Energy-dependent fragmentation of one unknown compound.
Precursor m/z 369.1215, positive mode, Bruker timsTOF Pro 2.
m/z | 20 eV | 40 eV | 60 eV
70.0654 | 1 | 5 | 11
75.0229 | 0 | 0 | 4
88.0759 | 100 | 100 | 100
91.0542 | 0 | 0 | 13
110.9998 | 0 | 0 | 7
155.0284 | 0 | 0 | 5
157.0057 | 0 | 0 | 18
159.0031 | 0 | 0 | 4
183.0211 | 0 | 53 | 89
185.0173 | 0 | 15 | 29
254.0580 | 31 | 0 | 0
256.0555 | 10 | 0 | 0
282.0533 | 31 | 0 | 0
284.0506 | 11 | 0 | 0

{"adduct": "[M+H]+", "fragments": "282.0533 C13H13ClNO4+; 254.0580 C12H13ClNO3+; 183.0211 C9H8ClO2+; 157.0057 C7H6ClO2+; 91.0542 C7H7+; 88.0759 C4H10NO+; 70.0654 C4H8N+", "formula": "C17H21ClN2O5", "smiles": "CC(NC(=O)Cc1cc(Cl)c2c(c1)OCCO2)C(=O)N1CCOCC1", "name": "2-(8-chloro-2,3-dihydro-1,4-benzodioxin-6-yl)-N-[1-(morpholin-4-yl)-1-oxopropan-2-yl]acetamide"}
